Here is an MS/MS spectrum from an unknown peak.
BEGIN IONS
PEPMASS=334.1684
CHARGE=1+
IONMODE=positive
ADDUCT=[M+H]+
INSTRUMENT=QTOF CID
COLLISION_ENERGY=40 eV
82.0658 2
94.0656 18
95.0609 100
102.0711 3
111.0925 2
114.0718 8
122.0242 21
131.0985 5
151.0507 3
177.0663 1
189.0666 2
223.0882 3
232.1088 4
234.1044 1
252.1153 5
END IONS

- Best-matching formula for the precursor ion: C16H21FN5O2+
- MS2 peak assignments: 122.0242 C6H4NO2+; 95.0609 C5H7N2+; 94.0656 C6H8N+
- Provide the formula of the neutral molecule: C16H20FN5O2
- Detected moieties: amide, tertiary amine, pyridine, pyrrolidine, imidazole
- In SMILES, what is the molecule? Cn1ccnc1CN1CC(F)CC1CNC(=O)c1cccnc1O
